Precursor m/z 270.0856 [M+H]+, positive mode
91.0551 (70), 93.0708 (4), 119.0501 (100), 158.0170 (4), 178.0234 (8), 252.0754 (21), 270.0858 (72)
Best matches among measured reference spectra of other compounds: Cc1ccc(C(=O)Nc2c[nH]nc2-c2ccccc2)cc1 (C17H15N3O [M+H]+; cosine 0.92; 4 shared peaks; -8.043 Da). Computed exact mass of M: 269.0776. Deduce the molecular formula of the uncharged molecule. C12H10F3N3O. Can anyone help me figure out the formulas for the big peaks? 252.0754 C12H9F3N3+; 178.0234 C5H3F3N3O+; 158.0170 C5H2F2N3O+; 119.0501 C8H7O+. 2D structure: Cc1ccc(C(=O)Nc2cc(C(F)(F)F)n[nH]2)cc1. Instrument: Bruker timsTOF Pro 2. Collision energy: 20/40/60 eV combined. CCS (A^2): 155.8.
